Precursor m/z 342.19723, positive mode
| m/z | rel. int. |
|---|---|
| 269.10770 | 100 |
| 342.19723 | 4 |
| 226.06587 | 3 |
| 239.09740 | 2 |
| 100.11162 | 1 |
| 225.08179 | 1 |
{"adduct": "[M+H]+", "candidate_formulas": "C20H24FN3O (-1.1 ppm), C14H32ClN3O2S (-1.2 ppm), C22H28ClN (-3.1 ppm), C15H33ClNO3P (+3.8 ppm); 15 CHNOPSFCl formulas within 5 ppm", "formula": "C20H24FN3O", "precursor_ion": "C20H25FN3O+", "smiles": "CCN(CC)CCN1C(=O)c2ccccc2NC1c1cccc(F)c1", "instrument": "Orbitrap ID-X", "collision_energy": "30% (normalized)"}
